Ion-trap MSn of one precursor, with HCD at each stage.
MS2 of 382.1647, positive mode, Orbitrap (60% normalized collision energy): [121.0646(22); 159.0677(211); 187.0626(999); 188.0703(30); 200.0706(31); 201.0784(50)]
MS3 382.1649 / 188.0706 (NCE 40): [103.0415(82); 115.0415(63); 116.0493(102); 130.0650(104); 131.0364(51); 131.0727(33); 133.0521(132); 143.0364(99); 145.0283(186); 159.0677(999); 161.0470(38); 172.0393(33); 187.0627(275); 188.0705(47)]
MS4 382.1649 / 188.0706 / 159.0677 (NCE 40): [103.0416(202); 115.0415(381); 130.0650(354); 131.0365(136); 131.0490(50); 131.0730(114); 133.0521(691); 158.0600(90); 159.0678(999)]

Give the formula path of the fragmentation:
C22H24NO5+, minus C11H14O3 gives C11H10NO2+, minus CHO gives C10H9NO+
Ion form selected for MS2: [M+H]+
Best-fit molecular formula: C22H23NO5
Annotation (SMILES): CCOCCn1ccc2c(OCC(=O)c3ccc(OC)cc3)cccc2c1=O
